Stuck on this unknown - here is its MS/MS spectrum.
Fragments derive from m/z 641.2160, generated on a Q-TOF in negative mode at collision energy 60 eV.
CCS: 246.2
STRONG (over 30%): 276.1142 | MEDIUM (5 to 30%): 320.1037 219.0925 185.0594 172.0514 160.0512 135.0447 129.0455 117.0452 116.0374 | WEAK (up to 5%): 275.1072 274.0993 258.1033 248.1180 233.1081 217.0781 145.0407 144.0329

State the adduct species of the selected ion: [2M-H]-. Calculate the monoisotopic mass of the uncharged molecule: 321.1113. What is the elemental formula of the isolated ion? C36H29N6O6-. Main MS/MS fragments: 320.1037 C18H14N3O3-, 276.1142 C17H14N3O-, 129.0455 C8H5N2-. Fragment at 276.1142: C17H14N3O-. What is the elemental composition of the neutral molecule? C18H15N3O3. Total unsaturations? 13. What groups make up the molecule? carboxylic acid, amide, benzene ring. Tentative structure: O=C(O)c1ccc(CCNC(=O)c2ccc3nccnc3c2)cc1.
